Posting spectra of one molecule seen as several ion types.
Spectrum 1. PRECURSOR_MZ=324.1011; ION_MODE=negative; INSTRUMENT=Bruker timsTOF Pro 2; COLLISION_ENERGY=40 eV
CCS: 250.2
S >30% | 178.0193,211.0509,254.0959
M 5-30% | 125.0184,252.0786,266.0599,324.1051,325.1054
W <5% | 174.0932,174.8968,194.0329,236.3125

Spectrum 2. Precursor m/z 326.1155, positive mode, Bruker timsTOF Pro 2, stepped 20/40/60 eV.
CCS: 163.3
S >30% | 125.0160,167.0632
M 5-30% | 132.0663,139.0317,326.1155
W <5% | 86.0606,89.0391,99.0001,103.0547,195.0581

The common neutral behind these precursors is 325.1084 from 324.1011 as [M-H]-; 325.1082 from 326.1155 as [M+H]+.
1. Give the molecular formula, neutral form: C16H20ClNO4
2. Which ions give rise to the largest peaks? from the [M+H]+ precursor, 167.0632 C10H12Cl+; 132.0663 C5H10NO3+; 125.0160 C7H6Cl+; 89.0391 C7H5+
3. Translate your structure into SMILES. CC(C)(Cc1cccc(Cl)c1)C(=O)N1CCOC(C(=O)O)C1
